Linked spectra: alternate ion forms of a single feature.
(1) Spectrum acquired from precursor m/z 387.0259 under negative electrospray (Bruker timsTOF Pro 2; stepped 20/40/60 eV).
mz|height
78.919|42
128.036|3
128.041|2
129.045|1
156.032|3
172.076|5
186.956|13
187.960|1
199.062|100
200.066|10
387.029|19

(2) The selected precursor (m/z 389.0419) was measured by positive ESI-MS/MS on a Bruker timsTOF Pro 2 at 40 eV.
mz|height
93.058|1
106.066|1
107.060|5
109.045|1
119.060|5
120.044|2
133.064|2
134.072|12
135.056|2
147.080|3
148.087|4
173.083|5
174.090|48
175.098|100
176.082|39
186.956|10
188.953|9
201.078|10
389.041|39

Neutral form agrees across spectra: 388.0332 from 387.0259 as [M-H]-, 388.0346 from 389.0419 as [M+H]+.
Q: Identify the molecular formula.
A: C17H14BrFN4O
Q: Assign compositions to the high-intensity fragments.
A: from the [M-H]- precursor, 199.062 C10H7N4O-, 186.956 C7H5BrF-, 78.919 Br-
Q: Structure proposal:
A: Cc1n[nH]c(-c2ccc(NC(=O)Cc3cc(F)ccc3Br)cc2)n1
